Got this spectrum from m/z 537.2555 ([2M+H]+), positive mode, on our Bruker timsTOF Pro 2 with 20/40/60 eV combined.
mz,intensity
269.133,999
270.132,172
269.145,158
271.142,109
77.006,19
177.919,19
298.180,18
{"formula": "C13H20N2O2S", "precursor_ion": "C26H41N4O4S2+", "smiles": "O=c1[nH]c(CNC(=O)C2CC(C(C)(C)C)C2)cs1", "name": "3-tert-butyl-N-[(2-oxo-2,3-dihydro-1,3-thiazol-4-yl)methyl]cyclobutane-1-carboxamide"}
